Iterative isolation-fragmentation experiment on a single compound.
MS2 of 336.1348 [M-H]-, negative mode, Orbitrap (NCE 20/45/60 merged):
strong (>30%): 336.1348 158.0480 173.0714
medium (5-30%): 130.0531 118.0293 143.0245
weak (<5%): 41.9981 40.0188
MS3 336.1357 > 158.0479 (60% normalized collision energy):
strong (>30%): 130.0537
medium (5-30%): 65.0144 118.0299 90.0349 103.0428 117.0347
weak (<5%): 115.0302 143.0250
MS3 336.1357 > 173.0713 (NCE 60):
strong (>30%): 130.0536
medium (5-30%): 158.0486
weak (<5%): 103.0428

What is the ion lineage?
C19H18N3O3- -(C10H12NO2)-> C9H6N2O-
C19H18N3O3- -(C9H9NO2)-> C10H9N2O-
{"formula": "C19H19N3O3", "smiles": "COc1cccc(-c2cc(C(=O)Nc3cc(CO)ccc3C)[nH]n2)c1"}
